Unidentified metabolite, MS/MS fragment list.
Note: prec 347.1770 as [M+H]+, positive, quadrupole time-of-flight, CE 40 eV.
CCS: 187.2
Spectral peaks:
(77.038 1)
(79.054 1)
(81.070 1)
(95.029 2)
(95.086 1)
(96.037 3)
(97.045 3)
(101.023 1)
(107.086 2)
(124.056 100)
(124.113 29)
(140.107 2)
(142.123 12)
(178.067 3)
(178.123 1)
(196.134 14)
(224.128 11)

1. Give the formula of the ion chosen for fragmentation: C19H24FN2O3+
2. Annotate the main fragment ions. 142.123 C8H16NO+; 124.113 C8H14N+; 124.056 C7H7FN+
3. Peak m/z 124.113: C8H14N+
4. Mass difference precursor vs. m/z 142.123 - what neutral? C11H8FNO2
5. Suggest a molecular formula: C19H23FN2O3
6. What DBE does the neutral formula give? 9
7. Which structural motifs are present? amide, lactam, alcohol, benzene ring, piperidine, aryl fluoride
8. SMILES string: O=C(C1CC(=O)N(c2ccc(F)cc2)C1)N1CCC(C2(O)CC2)CC1
